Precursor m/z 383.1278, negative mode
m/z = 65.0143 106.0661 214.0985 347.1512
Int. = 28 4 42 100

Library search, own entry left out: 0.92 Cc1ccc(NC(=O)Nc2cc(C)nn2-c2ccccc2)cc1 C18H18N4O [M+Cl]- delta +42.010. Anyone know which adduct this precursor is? [M+Cl]-. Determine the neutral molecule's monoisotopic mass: 348.1586. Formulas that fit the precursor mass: C20H20N4O2 (-0.7 ppm), C17H21FN4O3 (-3.9 ppm), C15H28F4S2 (+4.4 ppm); 31 CHNOPSFCl formulas within 5 ppm. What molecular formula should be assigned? C20H20N4O2. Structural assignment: Cc1ccccc1NC(=O)c1cc(C(=O)Nc2ccccc2C)n(C)n1. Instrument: Orbitrap ID-X, MSn scans merged into one pseudo-MS2. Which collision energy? NCE 15/20/40/60 merged.
